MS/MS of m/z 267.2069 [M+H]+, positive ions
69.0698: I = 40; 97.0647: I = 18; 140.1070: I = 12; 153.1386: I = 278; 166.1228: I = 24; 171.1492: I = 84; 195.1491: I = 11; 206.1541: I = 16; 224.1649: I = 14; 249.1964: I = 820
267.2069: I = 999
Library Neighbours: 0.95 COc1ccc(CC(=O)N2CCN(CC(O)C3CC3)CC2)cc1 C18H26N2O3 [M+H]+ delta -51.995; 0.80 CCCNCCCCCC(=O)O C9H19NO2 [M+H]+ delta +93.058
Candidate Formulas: C15H26N2O2 (+0.7 ppm), C8H26N8S (-1.8 ppm), C12H27FN2O3 (-3.6 ppm), C10H27ClN6 (+3.9 ppm)
Formula: C15H26N2O2
Fragments: 249.1964 C15H25N2O+; 171.1492 C9H19N2O+; 153.1386 C9H17N2+; 69.0698 C5H9+
Rdbe: 4
Smiles: O=C(C1CCCC1)N1CCN(CC(O)C2CC2)CC1
Instrument: Orbitrap ID-X
Collision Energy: NCE 20%
